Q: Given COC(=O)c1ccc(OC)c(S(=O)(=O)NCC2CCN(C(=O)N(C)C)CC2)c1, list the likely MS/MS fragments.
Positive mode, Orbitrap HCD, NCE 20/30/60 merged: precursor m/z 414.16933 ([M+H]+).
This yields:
369.11059=100%(C16H21N2O6S+) 72.04408=72%(C3H6NO+) 247.02672=50% 258.04264=25%(C10H12NO5S+) 414.16842=21%(C18H28N3O6S+) 91.05396=19%(C7H7+) 229.01652=14%(C9H9O5S+) 98.09599=11%(C6H12N+)
